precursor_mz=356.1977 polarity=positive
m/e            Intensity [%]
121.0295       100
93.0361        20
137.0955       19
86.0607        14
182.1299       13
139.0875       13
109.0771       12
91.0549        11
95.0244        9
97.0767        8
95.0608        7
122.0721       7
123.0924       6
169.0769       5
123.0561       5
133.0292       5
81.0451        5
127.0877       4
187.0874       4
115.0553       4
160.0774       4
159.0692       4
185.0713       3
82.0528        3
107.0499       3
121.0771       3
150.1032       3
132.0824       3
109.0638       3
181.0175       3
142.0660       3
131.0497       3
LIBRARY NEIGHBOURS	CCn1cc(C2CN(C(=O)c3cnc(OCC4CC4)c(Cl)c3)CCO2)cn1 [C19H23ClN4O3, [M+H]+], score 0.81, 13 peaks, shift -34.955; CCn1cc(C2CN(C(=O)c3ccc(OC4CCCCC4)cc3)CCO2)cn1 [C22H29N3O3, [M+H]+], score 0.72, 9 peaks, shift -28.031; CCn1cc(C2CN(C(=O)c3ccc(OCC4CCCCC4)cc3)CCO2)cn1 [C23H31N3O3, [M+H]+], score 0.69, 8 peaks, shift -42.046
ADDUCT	[M+H]+
CANDIDATE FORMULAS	C20H25N3O3 (+2.3 ppm), C12H29N5O5S (+4.2 ppm), C20H28ClF2N (+7.3 ppm); 43 CHNOPSFCl formulas within 10 ppm
FORMULA	C20H25N3O3
RDBE	10
SMILES	CCn1cc(C2CN(C(=O)c3ccccc3OCC3CC3)CCO2)cn1
INSTRUMENT	Bruker timsTOF Pro 2
COLLISION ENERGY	60 eV
CCS	186.3
